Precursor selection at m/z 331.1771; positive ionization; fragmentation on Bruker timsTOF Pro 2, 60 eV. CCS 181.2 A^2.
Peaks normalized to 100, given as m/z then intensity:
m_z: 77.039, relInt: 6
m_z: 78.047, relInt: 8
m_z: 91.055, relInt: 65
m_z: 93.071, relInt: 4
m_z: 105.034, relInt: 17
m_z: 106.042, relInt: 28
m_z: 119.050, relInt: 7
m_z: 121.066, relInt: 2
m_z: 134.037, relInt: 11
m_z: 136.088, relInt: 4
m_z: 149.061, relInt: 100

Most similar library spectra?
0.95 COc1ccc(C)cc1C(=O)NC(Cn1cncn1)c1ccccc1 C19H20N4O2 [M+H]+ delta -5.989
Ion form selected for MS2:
[M+H]+
Candidate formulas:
C17H22N4O3 (+1.9 ppm), C10H27FN6OS2 (+8.0 ppm), C14H26N4O3S (-8.3 ppm); 38 CHNOPSFCl formulas within 10 ppm
Formula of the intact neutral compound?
C17H22N4O3
What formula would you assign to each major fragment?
149.061 C9H9O2+, 119.050 C8H7O+, 105.034 C7H5O+, 91.055 C7H7+, 78.047 C6H6+
Structure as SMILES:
COc1cc(C)ccc1C(=O)NCC1CCOC1c1nnc(C)[nH]1
